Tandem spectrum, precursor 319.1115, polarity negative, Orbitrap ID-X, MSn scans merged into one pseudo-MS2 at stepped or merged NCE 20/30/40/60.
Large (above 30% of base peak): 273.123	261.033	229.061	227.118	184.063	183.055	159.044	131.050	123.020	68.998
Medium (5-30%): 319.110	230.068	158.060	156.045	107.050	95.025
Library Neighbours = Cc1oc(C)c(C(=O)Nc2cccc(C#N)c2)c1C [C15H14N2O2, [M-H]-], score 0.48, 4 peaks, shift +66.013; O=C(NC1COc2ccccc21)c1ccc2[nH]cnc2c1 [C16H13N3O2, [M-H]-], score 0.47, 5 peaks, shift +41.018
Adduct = [M-H]-
Neutral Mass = 320.1195
Formula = C16H20N2O3S
Fragments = 273.123 C15H17N2O3-; 227.118 C14H15N2O-; 183.055 C11H7N2O-
Groups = thioether, benzene ring, pyrimidine
Smiles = CCCOc1ccc(Cc2c(O)nc(SC)[nH]c2=O)cc1C
